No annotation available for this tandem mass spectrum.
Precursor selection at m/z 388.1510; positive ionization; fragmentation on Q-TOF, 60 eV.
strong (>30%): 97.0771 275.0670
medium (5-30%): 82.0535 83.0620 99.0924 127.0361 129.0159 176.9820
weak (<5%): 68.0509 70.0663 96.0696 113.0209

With [M+H]+ as the ion type, we get M = 388.1510 - 1.0073 = 387.1437.
The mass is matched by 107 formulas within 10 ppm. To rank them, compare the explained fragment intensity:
C12H21N9O4S 0.0 ppm, 100%
C20H25N3OS2 -0.5 ppm, 100%
C19H21N3O6 +1.8 ppm, 100%
C17H23F2N3O3S +2.3 ppm, 100%
C19H21N3O6 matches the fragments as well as C17H23F2N3O3S; still, the formula is C17H23F2N3O3S (+2.3 ppm, RDBE 7).
Top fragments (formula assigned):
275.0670 C11H13F2N2O2S+, loss of C6H11NO
176.9820 C6H3F2O2S+, loss of C11H21N3O
97.0771 C5H9N2+, loss of C12H15F2NO3S
83.0620 C4H7N2+, loss of C13H17F2NO3S
82.0535 C4H6N2+, loss of C13H18F2NO3S
Which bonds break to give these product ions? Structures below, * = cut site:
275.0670 *CN1CCN(S(=O)(=O)c2ccc(F)cc2F)CC1
176.9820 *S(=O)(=O)c1ccc(F)cc1F
97.0771 *CN1CCN(*)CC1
83.0620 *N1CCN(*)CC1
What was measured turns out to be O=C(CN1CCN(S(=O)(=O)c2ccc(F)cc2F)CC1)N1CCCCC1, i.e. C17H23F2N3O3S.
